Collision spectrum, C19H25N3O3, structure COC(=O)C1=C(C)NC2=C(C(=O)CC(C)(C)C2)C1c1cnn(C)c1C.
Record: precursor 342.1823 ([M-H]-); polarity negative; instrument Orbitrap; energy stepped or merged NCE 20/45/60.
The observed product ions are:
95.0612: 7 [C5H7N2-]; 186.0924: 2 [C12H12NO-]; 187.1002: 2 [C12H13NO-]; 188.1078: 5 [C12H14NO-]; 230.0821: 3 [C13H12NO3-]; 246.1129: 42 [C14H16NO3-]; 310.1554: 4 [C18H20N3O2-]; 342.1821: 100 [C19H24N3O3-]
